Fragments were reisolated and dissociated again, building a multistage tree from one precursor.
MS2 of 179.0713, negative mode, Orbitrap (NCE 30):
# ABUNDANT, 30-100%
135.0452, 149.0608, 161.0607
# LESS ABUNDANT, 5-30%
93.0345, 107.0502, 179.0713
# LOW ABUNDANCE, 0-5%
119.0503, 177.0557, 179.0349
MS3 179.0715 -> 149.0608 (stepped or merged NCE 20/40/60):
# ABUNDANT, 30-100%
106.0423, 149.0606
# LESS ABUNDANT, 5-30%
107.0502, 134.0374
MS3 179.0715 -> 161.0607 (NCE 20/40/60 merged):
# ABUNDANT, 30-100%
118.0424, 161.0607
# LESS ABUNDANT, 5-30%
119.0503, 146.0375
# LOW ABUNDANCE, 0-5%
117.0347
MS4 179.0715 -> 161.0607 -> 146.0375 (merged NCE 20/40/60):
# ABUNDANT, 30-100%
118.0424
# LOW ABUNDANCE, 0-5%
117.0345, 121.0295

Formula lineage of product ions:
C10H11O3- -(CH2O)-> C9H9O2-
C10H11O3- -(H2O)-> C10H9O2- -(CH3)-> C9H6O2-
Adduct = [M-H]-
Formula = C10H12O3
Class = Organic oxygen compounds > Organooxygen compounds > Carbonyl compounds
Smiles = CC(=O)c1ccc(O)c(CCO)c1
Name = 1-[4-hydroxy-3-(2-hydroxyethyl)phenyl]ethan-1-one
